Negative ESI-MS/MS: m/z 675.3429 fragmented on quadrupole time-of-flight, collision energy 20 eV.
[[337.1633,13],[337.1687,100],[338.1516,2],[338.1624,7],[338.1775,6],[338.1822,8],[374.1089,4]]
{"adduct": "[2M-H]-", "formula": "C19H22N4O2", "fragments": "337.1687 C19H21N4O2-"}
